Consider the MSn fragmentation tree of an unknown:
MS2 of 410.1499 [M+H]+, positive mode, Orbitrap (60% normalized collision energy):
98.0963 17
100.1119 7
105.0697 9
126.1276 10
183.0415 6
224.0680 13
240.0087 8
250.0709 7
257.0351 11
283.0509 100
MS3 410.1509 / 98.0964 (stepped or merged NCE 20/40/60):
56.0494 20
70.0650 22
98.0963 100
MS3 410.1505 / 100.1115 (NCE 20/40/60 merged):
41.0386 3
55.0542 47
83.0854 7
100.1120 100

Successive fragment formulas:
C20H23F3N3OS+, minus C14H11F3N2OS gives C6H12N+
C20H23F3N3OS+, minus C14H9F3N2OS gives C6H14N+
formula: C20H22F3N3OS
smiles: CC1CCCN(C(=O)C(C)Sc2nc(-c3ccccc3)cc(C(F)(F)F)n2)C1
name: 1-(3-methylpiperidin-1-yl)-2-{[4-phenyl-6-(trifluoromethyl)pyrimidin-2-yl]sulfanyl}propan-1-one
